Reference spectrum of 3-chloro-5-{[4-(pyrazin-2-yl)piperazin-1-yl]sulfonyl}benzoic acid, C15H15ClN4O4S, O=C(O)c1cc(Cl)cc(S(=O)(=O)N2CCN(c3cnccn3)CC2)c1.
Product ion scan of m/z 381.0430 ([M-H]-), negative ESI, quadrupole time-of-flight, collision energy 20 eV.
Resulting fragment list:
{120.057, 5} C6H6N3-; {173.955, 2}; {215.989, 3} C8H7ClNO2S-; {227.061, 89} C8H11N4O2S-; {301.078, 5} C14H13N4O2S-; {310.043, 7}; {337.054, 100} C14H14ClN4O2S-; {381.044, 42} C15H14ClN4O4S-
CCS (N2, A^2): 189.9
